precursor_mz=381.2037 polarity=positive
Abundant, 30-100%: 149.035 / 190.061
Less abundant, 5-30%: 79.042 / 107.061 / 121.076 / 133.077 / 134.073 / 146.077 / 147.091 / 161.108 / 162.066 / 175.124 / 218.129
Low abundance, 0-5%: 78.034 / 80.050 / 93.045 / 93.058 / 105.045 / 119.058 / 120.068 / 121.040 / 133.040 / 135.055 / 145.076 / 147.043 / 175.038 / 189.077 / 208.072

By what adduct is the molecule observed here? [M+H]+
Anyone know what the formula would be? C20H24N6O2
What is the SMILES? Cn1cc(C(=O)NCC2CCN(c3ccncc3)CC2)c(=O)c2cnn(C)c21
Give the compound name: 1,7-dimethyl-4-oxo-N-{[1-(pyridin-4-yl)piperidin-4-yl]methyl}-1H,4H,7H-pyrazolo[3,4-b]pyridine-5-carboxamide
Which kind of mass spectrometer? Bruker timsTOF Pro 2
CE: 60 eV
CCS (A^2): 195.3
